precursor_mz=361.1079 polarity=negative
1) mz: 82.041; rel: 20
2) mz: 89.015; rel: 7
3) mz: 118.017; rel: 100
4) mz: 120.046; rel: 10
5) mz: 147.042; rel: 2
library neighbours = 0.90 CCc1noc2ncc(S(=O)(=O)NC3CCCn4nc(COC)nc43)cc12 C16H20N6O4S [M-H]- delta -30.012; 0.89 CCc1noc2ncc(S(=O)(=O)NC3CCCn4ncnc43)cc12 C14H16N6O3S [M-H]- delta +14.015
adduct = [M-H]-
formula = C15H18N6O3S
fragments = 89.015 C5HN2-; 82.041 C3H4N3-
rdbe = 10
smiles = CCc1noc2ncc(S(=O)(=O)NC3CCCn4nc(C)nc43)cc12
instrument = Bruker timsTOF Pro 2
collision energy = 60 eV
ccs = 181.1
